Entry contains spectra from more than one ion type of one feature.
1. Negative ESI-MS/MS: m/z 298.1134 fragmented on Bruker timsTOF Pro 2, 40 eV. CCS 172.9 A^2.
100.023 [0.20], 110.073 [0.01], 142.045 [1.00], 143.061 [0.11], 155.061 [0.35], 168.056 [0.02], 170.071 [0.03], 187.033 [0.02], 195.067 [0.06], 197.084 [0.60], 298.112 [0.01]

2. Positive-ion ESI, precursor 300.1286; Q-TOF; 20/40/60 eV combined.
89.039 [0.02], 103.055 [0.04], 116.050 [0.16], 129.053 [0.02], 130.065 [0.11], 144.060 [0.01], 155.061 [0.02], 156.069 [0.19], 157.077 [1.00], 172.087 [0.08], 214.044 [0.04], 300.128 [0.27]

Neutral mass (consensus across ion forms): 299.1207 from 298.1134 as [M-H]-, 299.1213 from 300.1286 as [M+H]+
Molecular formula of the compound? C15H17N5S. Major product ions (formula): from the [M-H]- precursor, 155.061 C10H7N2-, 143.061 C9H7N2-, 142.045 C5H8N3S-. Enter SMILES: c1(-c2ncc[nH]2)ccccc1CNc1nc(C(C)C)ns1.
